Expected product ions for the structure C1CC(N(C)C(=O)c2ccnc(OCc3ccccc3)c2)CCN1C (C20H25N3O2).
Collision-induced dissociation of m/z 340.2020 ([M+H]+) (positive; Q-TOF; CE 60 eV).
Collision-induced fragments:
65.0386 ... 3.0 (C5H5+)
69.0703 ... 3.1 (C5H9+)
70.0655 ... 53.6 (C4H8N+)
82.0655 ... 5.5 (C5H8N+)
83.0729 ... 9.7 (C5H9N+)
91.0547 ... 60.6 (C7H7+)
96.0814 ... 12.8 (C6H10N+)
98.0969 ... 100.0 (C6H12N+)
129.0710 ... 2.2
166.0659 ... 2.7 (C12H8N+)
CCS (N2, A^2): 193.5
